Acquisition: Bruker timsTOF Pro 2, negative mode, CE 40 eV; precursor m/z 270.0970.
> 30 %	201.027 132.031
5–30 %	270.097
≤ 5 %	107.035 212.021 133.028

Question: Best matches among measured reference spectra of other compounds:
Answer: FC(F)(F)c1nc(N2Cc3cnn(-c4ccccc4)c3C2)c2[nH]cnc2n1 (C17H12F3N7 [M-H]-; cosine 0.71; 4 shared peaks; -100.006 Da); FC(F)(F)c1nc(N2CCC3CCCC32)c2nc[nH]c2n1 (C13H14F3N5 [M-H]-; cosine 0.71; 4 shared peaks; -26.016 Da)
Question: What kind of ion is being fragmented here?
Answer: [M-H]-
Question: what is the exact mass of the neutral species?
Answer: 271.1045
Question: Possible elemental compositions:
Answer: C11H12F3N5 (-0.8 ppm), C16H17NOS (+4.4 ppm), C8H13F4N5O (-5.0 ppm), C8H14ClN9 (-6.6 ppm), C10H17ClF3N3 (-7.5 ppm); 21 CHNOPSFCl formulas within 10 ppm
Question: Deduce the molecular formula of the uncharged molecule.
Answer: C11H12F3N5
Question: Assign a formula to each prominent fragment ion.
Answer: 132.031 C5H2N5-
Question: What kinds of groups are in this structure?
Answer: imidazole; pyrimidine; trifluoromethyl
Question: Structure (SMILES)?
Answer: FC(F)(F)c1nc(NC2CCCC2)c2nc[nH]c2n1
